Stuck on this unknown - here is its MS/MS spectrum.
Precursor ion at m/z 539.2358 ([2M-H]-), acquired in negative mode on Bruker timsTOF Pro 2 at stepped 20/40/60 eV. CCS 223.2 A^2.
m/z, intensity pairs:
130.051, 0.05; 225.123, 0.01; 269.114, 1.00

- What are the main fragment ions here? 269.114 C12H17N2O5-, 130.051 C5H8NO3-
- m/z 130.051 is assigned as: C5H8NO3-
- Identify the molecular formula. C12H18N2O5
- Suggested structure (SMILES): CCN1CC(C(=O)N2CCOC(C(=O)O)C2)CC1=O
- Which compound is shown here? 4-(1-ethyl-5-oxopyrrolidine-3-carbonyl)morpholine-2-carboxylic acid
